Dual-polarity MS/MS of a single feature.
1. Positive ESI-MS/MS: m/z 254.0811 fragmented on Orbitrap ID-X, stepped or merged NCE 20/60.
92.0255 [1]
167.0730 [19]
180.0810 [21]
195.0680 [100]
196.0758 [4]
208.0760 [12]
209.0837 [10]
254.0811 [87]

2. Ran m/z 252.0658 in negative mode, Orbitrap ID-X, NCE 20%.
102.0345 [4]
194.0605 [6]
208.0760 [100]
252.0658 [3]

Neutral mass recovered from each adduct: 253.0738 from 254.0811 as [M+H]+, 253.0731 from 252.0658 as [M-H]-.
Q: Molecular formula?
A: C15H11NO3
Q: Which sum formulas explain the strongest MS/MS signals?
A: from the [M+H]+ precursor, 209.0837 C14H11NO+; 208.0760 C14H10NO+; 195.0680 C13H9NO+; 180.0810 C13H10N+; 167.0730 C12H9N+
Q: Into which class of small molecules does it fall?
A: Quinolines and derivatives / Benzoquinolines
Q: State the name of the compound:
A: Cridanimod
Q: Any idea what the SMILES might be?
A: O=C(O)Cn1c2ccccc2c(=O)c2ccccc21
